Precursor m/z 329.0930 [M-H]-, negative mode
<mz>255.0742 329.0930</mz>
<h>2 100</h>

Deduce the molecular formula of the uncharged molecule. C20H14N2O3. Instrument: Orbitrap ID-X. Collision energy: NCE 20.
